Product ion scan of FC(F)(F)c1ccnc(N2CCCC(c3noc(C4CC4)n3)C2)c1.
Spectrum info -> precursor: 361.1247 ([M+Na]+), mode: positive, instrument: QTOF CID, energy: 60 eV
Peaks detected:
LOW, <5%: 89.0491. MID, 5-30%: 75.0641, 147.0962. HIGH, >30%: 126.0144.
CCS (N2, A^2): 253.1
